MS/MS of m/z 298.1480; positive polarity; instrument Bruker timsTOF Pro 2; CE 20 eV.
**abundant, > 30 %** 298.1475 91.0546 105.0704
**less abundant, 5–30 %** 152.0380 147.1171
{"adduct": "[M+H]+", "formula": "C15H23NO3S", "precursor_ion": "C15H24NO3S+", "diagnostic_ions": "91.0546 = benzyl/tropylium", "smiles": "CC(C)C(CNC1CS(=O)(=O)CC1O)c1ccccc1"}
